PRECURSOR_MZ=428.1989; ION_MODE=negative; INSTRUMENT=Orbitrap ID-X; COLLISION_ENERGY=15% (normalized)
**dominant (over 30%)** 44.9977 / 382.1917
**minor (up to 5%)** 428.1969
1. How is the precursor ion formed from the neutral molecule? [M+HCOO]-
2. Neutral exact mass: 383.2009
3. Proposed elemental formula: C22H26FN3O2
4. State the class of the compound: Pyridines and derivatives / Phenylpyridines
5. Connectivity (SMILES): C(=O)(NCC(C)(C)C)c1ccc(-c2cc(C(=O)NC3CC3)cc(F)c2C)nc1
6. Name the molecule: Losmapimod
